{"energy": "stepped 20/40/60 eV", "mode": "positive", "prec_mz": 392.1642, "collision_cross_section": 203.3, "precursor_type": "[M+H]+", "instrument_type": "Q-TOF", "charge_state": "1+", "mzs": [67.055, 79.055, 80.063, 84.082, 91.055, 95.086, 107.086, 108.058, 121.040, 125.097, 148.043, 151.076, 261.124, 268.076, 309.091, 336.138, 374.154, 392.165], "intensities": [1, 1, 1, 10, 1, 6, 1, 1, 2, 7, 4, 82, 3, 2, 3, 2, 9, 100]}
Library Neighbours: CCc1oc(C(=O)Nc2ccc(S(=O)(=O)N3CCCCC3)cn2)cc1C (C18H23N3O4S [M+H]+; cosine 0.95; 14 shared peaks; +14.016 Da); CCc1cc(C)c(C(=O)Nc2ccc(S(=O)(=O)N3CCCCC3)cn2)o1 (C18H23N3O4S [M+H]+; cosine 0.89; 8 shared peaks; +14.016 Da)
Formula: C19H25N3O4S
Precursor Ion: C19H26N3O4S+
Fragments: 374.154 C19H24N3O3S+, 151.076 C9H11O2+, 125.097 C8H13O+, 95.086 C7H11+, 84.082 C5H10N+
Diagnostic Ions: 84.082 = tetrahydropyridinium (piperidine type)
Rdbe: 9
Groups: amide, sulfonamide, pyridine, piperidine, furan
Smiles: CCc1cc(C(=O)Nc2ccc(S(=O)(=O)N3CCCCC3)cn2)oc1CC
Name: 4,5-diethyl-N-[5-(piperidine-1-sulfonyl)pyridin-2-yl]furan-2-carboxamide
